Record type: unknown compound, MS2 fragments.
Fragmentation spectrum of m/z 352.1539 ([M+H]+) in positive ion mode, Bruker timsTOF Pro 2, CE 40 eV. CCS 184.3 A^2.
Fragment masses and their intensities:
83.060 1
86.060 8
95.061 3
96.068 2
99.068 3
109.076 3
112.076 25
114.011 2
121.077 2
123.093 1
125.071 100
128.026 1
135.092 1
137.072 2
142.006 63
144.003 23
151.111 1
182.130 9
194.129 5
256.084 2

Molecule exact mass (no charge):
351.1462
MolecularFormula:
C16H22ClN5O2
Rings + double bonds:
8
Substructure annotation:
amide, tertiary amine, morpholine, pyrazole, aryl chloride
Connectivity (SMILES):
CN1CCOC(CNC(=O)c2cc(Cl)cn2C)C1c1ccnn1C
